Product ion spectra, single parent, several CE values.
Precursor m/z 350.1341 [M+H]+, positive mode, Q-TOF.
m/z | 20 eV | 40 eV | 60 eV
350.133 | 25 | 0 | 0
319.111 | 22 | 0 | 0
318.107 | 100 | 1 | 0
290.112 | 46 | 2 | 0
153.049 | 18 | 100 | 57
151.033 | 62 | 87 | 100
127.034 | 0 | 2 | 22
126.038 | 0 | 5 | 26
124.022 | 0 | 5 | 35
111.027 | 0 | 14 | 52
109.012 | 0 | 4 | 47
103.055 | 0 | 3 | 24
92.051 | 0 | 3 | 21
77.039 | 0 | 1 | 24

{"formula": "C17H20FN3O2S", "smiles": "COC(C)(C(=O)NC1CCc2nc(N)sc2C1)c1ccccc1F"}
